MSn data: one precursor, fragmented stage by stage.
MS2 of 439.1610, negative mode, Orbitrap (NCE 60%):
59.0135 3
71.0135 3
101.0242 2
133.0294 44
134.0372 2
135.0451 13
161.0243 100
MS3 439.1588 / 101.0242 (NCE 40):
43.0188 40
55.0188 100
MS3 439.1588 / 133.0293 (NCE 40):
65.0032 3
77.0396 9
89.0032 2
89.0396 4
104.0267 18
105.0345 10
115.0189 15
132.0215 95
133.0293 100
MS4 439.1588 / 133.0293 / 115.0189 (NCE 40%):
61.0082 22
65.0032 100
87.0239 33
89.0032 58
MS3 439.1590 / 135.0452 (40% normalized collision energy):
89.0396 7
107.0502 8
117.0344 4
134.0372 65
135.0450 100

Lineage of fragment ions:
C21H27O10-, minus C17H22O7 gives C4H5O3-
C21H27O10-, minus C13H22O8 gives C8H5O2-, minus H2O gives C8H3O-
C21H27O10-, minus C13H20O8 gives C8H7O2-
What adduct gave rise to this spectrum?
[M-H]-
Determine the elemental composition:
C21H28O10
Write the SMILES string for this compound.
O=C(C=Cc1ccc(O)c(O)c1)OC1C(OC2CCCCC2O)OC(CO)C(O)C1O
Name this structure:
Grandidentoside
From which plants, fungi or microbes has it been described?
Populus grandidentata
